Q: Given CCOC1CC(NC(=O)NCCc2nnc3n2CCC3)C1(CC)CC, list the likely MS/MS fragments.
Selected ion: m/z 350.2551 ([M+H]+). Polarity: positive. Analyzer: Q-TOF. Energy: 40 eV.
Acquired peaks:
123.0796|3 C8H11O+; 124.0878|7 C6H10N3+; 136.0876|16 C7H10N3+; 153.1141|10 C7H13N4+; 179.0936|100 C8H11N4O+
CCS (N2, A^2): 194.7
